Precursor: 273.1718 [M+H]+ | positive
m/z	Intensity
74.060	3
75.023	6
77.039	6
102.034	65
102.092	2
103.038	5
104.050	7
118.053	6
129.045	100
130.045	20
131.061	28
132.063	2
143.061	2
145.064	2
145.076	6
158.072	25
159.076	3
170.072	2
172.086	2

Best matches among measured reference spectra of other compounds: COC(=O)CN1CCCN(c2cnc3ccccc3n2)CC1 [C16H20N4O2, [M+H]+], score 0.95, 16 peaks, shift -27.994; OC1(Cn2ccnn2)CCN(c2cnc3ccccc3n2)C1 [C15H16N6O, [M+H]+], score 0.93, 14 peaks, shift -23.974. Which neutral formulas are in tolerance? C15H20N4O (+3.0 ppm), C13H25N2O2P (-3.1 ppm), C12H24N4OS (-9.4 ppm); 11 CHNOPSFCl formulas within 10 ppm. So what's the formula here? C15H20N4O. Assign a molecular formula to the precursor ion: C15H21N4O+. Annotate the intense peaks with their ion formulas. 158.072 C9H8N3+; 131.061 C8H7N2+; 129.045 C8H5N2+; 77.039 C6H5+; 74.060 C3H8NO+. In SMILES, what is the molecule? c1nc2ccccc2nc1N1CCCN(CCO)CC1. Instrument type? Bruker timsTOF Pro 2. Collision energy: 60 eV. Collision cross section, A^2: 161.0.
